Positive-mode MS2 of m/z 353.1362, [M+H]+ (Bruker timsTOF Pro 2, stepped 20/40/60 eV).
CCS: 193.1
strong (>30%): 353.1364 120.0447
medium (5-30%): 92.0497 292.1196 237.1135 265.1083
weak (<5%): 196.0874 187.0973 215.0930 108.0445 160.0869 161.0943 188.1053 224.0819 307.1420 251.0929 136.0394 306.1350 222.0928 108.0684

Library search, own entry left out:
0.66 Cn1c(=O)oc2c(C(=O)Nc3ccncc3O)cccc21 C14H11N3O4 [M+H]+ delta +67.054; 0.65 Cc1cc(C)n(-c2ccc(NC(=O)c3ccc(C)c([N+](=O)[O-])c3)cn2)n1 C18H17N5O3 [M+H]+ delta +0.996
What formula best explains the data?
C17H16N6O3
Annotate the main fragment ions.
292.1196 C16H14N5O+, 215.0930 C11H11N4O+, 196.0874 C12H10N3+, 187.0973 C10H11N4+, 160.0869 C9H10N3+, 120.0447 C7H6NO+, 92.0497 C6H6N+
Functional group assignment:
amide, nitro, pyridine, pyrazole
Proposed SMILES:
Cc1cc(C)n(-c2ccc(NC(=O)c3cc([N+](=O)[O-])cnc3C)cn2)n1
